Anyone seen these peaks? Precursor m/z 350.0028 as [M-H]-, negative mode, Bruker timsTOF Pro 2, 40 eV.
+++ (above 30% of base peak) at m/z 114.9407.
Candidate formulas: C13H15Cl2NO4S (+0.5 ppm), C12H13Cl2FN3O2P (-1.6 ppm), C9H11Cl2N7O2S (+8.2 ppm); 124 CHNOPSFCl formulas within 10 ppm. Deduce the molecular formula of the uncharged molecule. C13H15Cl2NO4S. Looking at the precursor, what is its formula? C13H14Cl2NO4S-. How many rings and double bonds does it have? 6. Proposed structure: O=C(O)CCN(CC1CCCO1)C(=O)c1cc(Cl)sc1Cl.
